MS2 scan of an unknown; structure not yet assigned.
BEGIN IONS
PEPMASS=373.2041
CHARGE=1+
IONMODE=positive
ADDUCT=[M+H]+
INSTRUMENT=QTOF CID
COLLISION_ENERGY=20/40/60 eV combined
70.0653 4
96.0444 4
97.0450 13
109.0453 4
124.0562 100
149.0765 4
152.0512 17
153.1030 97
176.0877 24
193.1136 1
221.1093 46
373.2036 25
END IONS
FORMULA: C20H25FN4O2
SMILES: CN(C)Cc1cc(OC2CCN(C(C(N)=O)c3ccc(F)cc3)C2)ccn1
